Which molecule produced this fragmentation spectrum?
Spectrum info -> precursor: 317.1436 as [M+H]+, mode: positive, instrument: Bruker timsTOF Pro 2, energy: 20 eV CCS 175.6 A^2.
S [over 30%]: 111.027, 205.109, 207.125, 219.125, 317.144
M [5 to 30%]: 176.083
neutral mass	316.1358
formula	C16H20N4OS
groups	tertiary amine; aniline nitrogen; furan; thiophene; pyrimidine
smiles	Cc1ccsc1CN(C)Cc1nc(N)c2c(C)c(C)oc2n1
